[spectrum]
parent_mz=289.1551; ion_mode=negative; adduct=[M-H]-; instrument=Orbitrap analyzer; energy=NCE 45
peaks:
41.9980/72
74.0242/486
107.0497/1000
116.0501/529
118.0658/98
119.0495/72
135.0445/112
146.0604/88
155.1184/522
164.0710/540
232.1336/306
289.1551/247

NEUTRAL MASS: 290.1630
PRECURSOR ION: C16H21N2O3-
FRAGMENTS: 164.0710 C9H10NO2-, 155.1184 C8H15N2O-, 135.0445 C8H7O2-, 116.0501 C8H6N-, 107.0497 C7H7O-
DIAGNOSTIC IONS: 41.9980 = cyanate
FORMULA: C16H22N2O3
RDBE: 7
GROUPS: amide, phenol, benzene ring
SMILES: Cc1ccc(O)c(C(=O)NCC(=O)NC2CCCCC2)c1
